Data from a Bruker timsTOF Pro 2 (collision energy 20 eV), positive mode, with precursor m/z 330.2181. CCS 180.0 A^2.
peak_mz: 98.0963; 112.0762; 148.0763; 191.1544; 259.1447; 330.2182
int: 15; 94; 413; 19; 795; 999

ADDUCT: [M+H]+
CANDIDATE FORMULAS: C19H27N3O2 (+1.5 ppm), C16H28FN3O3 (-2.0 ppm), C17H32NO3P (-3.5 ppm), C16H31N3O2S (-8.7 ppm); 19 CHNOPSFCl formulas within 10 ppm
FORMULA: C19H27N3O2
FRAGMENTS: 259.1447 C15H19N2O2+, 148.0763 C9H10NO+, 112.0762 C6H10NO+
RDBE: 8
SMILES: C(CN(C(=O)C1CCCC(=O)N1C)c1ccccc1)N1CCCC1
